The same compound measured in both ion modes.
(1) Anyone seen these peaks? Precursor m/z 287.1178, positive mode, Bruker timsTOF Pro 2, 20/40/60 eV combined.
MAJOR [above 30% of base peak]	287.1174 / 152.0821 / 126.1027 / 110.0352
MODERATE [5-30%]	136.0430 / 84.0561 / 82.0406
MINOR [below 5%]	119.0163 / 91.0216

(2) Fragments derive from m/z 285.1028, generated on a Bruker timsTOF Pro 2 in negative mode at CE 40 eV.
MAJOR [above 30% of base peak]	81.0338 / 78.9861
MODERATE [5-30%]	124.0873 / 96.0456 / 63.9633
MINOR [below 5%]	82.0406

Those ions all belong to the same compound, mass 286.1105 from 287.1178 as [M+H]+; 286.1101 from 285.1028 as [M-H]-.
1. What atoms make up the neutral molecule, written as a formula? C11H18N4O3S
2. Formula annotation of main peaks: from the [M-H]- precursor, 124.0873 C6H10N3-; 96.0456 C5H6NO-; 81.0338 C5H5O-; 78.9861 CH3O2S-; 63.9633 O2S-
3. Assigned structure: C1(NC(=O)Nc2ccn(C(C)C)n2)CCS(=O)(=O)C1
